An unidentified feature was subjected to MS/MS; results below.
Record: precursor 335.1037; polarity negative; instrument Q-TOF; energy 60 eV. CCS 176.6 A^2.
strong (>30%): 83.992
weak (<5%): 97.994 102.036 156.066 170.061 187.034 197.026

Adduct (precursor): [M-H]-. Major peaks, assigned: 83.992 C3H2NS-. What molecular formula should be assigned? C17H18F2N2OS. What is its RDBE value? 9. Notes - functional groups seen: amide; benzene ring; thiazole. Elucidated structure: O=C(NC(c1ccccc1)c1nccs1)C1CCC(F)(F)CC1.
